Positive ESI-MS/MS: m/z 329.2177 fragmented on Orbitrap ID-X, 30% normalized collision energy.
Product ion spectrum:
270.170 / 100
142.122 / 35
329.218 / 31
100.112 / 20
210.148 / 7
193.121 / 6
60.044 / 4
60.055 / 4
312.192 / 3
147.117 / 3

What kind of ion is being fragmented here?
[M+H]+
What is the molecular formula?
C15H28N4O4
What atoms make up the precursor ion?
C15H29N4O4+
Identify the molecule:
Peramivir
Connectivity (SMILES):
CCC(CC)C(NC(C)=O)C1C(N=C(N)N)CC(C(=O)O)C1O
